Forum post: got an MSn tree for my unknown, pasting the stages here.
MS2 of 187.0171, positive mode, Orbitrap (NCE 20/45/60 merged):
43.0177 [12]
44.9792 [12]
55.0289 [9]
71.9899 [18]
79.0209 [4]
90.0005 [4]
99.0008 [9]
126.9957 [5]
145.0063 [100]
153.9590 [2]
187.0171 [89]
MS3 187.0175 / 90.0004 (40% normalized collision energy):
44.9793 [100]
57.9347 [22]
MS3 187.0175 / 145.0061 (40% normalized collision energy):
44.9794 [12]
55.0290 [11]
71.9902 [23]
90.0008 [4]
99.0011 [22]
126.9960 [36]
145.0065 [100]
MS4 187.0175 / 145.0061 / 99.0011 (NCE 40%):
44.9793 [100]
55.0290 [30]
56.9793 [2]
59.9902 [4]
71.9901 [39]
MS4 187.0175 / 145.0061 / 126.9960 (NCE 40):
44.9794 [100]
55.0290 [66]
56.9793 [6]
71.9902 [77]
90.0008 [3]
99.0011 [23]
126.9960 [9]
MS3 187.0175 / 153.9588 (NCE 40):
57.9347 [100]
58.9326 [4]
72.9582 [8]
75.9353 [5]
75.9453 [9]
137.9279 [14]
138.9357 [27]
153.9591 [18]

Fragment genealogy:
C6H7N2O3S+, minus C2H2O gives C4H5N2O2S+, minus CH2O2 gives C3H3N2S+
C6H7N2O3S+, minus C2H2O gives C4H5N2O2S+, minus H2O gives C4H3N2OS+
C6H7N2O3S+, minus CH7N gives C5NO3S+
Adduct	[M+H]+
Formula	C6H6N2O3S
Smiles	CC(=O)Nc1nc(C(=O)O)cs1
